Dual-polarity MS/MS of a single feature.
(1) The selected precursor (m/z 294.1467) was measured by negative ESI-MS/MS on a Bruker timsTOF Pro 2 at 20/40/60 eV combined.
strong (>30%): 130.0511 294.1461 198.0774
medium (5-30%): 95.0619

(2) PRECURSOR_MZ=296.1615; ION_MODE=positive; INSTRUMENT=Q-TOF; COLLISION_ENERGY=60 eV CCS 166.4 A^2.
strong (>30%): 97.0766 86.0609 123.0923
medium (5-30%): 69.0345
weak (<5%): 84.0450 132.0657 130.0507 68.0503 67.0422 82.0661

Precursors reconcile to 295.1540 from 294.1467 as [M-H]-, 295.1542 from 296.1615 as [M+H]+.
formula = C14H21N3O4
fragments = from the [M+H]+ precursor, 123.0923 C7H11N2+, 97.0766 C5H9N2+, 86.0609 C4H8NO+, 84.0450 C4H6NO+, 69.0345 C4H5O+
smiles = Cc1cc(C)n(C(C)CC(=O)N2CCOC(C(=O)O)C2)n1
